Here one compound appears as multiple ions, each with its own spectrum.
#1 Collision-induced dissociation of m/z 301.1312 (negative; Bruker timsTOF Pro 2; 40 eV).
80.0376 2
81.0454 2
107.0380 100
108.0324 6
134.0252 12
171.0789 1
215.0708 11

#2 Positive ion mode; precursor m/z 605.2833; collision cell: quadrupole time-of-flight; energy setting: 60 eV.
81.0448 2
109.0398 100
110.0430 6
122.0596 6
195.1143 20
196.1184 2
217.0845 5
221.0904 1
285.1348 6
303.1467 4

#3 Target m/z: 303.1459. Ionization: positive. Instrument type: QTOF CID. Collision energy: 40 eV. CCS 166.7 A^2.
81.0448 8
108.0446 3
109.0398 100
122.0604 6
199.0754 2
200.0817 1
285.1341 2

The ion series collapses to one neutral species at 302.1385 from 301.1312 as [M-H]-; 302.1380 from 605.2833 as [2M+H]+; 302.1386 from 303.1459 as [M+H]+.
1. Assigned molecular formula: C15H18N4O3
2. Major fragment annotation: from the [2M+H]+ precursor, 303.1467 C15H19N4O3+; 285.1348 C15H17N4O2+; 195.1143 C10H15N2O2+; 122.0596 C7H8NO+; 109.0398 C5H5N2O+
3. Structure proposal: Cc1nc(C(=O)Nc2ccc(OCC(=O)N(C)C)cc2)c[nH]1
